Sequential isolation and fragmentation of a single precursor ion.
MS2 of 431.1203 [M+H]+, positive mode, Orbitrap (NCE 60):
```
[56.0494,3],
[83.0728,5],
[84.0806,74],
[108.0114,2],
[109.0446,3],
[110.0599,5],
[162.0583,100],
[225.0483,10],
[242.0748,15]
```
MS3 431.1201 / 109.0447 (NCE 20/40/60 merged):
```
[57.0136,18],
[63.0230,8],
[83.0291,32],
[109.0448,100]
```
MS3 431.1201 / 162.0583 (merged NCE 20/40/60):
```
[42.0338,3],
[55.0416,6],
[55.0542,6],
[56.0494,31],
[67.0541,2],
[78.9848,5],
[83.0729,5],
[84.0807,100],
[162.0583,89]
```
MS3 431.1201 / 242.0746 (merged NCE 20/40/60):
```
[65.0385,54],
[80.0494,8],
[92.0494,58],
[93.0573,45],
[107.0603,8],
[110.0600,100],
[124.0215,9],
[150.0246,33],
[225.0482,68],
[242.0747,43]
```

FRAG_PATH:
C20H23N4O3S2+, minus C14H11N3OS gives C6H12NO2S+
C20H23N4O3S2+, minus C7H11NO3S gives C13H12N3S+
FORMULA	C20H22N4O3S2
SMILES	CS(=O)(=O)N1CCCCC1C(=O)N(Cc1ccccn1)c1nc2ccccc2s1
